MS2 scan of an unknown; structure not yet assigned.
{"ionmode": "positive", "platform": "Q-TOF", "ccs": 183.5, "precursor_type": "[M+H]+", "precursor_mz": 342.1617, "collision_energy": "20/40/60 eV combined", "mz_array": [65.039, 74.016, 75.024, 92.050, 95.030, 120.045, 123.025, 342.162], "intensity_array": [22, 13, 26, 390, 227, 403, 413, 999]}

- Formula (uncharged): C19H20FN3O2
- Give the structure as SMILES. Cc1cncc(C(=O)N2CCCN(C(=O)c3cccc(F)c3)CC2)c1
